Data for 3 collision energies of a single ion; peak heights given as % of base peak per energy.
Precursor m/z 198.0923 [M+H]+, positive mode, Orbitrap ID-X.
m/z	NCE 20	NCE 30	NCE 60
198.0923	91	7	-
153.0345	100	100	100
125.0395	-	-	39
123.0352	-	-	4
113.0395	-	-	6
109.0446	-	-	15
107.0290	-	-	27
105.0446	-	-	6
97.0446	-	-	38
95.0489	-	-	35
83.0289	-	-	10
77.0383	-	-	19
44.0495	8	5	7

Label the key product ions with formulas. 153.0345 C8H6FO2+; 125.0395 C7H6FO+; 109.0446 C7H6F+; 107.0290 C7H4F+; 97.0446 C6H6F+; 95.0489 C6H7O+; 77.0383 C6H5+. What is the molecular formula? C10H12FNO2. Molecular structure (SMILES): c1c(C(=O)O)ccc(F)c1CN(C)C.
